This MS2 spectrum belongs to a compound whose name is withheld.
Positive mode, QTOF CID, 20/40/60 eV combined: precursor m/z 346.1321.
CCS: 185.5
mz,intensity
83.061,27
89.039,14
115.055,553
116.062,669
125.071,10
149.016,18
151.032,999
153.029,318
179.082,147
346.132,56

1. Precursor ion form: [M+H]+
2. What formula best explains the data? C18H20ClN3O2
3. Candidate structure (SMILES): O=C(CCCc1nc(C2CC2)no1)N1CCC1c1ccc(Cl)cc1
